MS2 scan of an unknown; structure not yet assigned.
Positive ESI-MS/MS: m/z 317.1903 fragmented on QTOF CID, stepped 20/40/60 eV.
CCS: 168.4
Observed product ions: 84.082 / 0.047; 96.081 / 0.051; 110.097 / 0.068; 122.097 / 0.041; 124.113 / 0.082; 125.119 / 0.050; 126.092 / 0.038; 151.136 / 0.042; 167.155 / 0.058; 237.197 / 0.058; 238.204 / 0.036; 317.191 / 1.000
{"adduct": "[M+H]+", "formula": "C15H28N2O3S", "smiles": "N1(C2CCCC2)CCCN(C(=O)C(C)(C)S(C)(=O)=O)CC1"}
